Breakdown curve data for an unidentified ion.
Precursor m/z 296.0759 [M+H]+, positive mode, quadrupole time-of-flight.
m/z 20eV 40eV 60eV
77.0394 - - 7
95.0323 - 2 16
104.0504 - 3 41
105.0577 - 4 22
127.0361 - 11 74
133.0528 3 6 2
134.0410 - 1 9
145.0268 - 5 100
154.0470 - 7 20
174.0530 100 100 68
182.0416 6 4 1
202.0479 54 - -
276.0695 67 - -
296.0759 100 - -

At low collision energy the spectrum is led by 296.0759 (C12H9F3N5O+); at high energy, 145.0268 (C7H4F3+) takes over.
Write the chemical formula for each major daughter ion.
276.0695 C12H8F2N5O+; 202.0479 C9H7F3NO+; 174.0530 C8H7F3N+; 145.0268 C7H4F3+
Give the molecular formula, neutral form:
C12H8F3N5O
Molecular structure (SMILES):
c1cc(NC(=O)Cn2cnnc2C#N)ccc1C(F)(F)F
